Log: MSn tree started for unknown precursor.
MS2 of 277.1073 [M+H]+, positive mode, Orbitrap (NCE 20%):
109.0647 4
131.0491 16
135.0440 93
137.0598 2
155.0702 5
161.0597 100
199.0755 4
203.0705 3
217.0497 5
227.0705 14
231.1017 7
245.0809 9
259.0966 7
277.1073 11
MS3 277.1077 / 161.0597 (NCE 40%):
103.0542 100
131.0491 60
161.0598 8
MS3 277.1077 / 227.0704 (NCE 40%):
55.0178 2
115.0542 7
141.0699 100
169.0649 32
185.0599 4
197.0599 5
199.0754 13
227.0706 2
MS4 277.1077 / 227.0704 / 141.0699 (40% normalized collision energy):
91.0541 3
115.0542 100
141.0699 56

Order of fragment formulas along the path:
C15H17O5+, minus C5H8O3 gives C10H9O2+
C15H17O5+, minus CH6O2 gives C14H11O3+, minus C3H2O3 gives C11H9+
FORMULA	C15H16O5
CLASS	Phenylpropanoids and polyketides > Kavalactones
SMILES	COC1=CC(=O)OC(CCc2ccc3c(c2)OCO3)C1
NAME	Dihydromethysticin
MAIN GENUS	Piper
